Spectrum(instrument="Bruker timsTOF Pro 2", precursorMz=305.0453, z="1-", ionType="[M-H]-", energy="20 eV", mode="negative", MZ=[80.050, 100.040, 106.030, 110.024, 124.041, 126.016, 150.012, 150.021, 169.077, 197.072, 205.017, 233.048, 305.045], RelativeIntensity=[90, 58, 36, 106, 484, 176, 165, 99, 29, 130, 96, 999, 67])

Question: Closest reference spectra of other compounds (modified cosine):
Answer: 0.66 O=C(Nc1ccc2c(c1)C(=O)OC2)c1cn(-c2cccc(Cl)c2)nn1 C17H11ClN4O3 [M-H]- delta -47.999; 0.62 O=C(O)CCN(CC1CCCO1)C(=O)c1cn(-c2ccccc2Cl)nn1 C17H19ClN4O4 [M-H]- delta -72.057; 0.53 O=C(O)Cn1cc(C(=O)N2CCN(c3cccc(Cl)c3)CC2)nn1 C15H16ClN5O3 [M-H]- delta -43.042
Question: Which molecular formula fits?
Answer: C13H11ClN4O3
Question: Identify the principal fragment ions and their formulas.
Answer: 110.024 C5H4NO2-; 100.040 C4H6NO2-
Question: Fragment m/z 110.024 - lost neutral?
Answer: C8H6ClN3O
Question: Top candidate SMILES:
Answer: c1ccc(Cl)c(-n2cc(C(=O)NC3(C(=O)O)CC3)nn2)c1
Question: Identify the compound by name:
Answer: 1-[1-(2-chlorophenyl)-1H-1,2,3-triazole-4-amido]cyclopropane-1-carboxylic acid
